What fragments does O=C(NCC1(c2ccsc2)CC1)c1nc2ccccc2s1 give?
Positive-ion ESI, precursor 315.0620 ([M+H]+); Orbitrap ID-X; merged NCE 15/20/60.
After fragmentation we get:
strong (>30%): 97.0103 109.0103 137.0417 179.0273
medium (5-30%): 58.9947 103.0538 134.0056 135.0260 152.0162 180.0478 287.0676 297.0520 315.0623
weak (<5%): 44.9791 91.0539 93.0695 104.0617 136.0214 191.0272
